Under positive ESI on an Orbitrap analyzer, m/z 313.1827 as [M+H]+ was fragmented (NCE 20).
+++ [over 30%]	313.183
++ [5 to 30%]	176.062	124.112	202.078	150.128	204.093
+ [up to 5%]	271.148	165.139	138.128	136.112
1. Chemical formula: C18H21FN4
2. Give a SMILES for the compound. Fc1ccc2ncnc(N3CC(N4CC5CCCC5C4)C3)c2c1
